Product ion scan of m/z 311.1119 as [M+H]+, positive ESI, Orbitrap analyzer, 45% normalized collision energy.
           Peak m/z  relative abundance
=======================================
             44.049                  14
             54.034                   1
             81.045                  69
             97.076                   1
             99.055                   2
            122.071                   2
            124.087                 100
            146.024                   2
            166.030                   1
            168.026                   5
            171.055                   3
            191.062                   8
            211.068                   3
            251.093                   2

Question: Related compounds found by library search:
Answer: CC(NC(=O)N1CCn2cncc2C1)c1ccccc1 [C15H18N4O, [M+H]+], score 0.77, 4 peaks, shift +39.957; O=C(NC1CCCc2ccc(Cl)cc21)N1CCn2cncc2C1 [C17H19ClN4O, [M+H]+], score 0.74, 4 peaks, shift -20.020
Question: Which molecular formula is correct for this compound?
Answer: C14H13F3N4O
Question: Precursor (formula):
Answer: C14H14F3N4O+
Question: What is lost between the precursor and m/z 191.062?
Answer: C4H6F2N2
Question: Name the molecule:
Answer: N-[2-(trifluoromethyl)phenyl]-5H,6H,7H,8H-imidazo[1,5-a]pyrazine-7-carboxamide
Question: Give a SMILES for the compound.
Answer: O=C(Nc1ccccc1C(F)(F)F)N1CCn2cncc2C1
